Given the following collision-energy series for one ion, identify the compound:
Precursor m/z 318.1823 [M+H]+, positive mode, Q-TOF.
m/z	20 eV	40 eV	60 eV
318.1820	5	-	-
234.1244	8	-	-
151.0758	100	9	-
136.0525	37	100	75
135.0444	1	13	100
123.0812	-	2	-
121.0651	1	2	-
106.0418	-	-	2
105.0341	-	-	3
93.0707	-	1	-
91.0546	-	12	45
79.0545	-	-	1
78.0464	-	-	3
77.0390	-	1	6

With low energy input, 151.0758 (C9H11O2+) is the prominent product ion; with high energy input, 135.0444 (C8H7O2+) is.
Q: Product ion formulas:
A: 151.0758 C9H11O2+; 136.0525 C6H6N3O+; 135.0444 C8H7O2+; 91.0546 C7H7+
Q: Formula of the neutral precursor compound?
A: C17H23N3O3
Q: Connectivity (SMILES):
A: O(C)c1cccc(Cn2nccc2NC(=O)CC(C)C)c1OC
